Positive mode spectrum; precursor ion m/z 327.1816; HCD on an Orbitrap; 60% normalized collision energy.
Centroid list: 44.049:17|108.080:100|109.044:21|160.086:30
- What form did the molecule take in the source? [M+H]+
- Which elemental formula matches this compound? C18H22N4O2
- Number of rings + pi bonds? 10
- Moieties: amide, alcohol, benzene ring, imidazole
- Which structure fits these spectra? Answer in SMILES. Cc1ccc(C)n1CCC(=O)Nc1ccc2c(c1)nc(CO)n2C
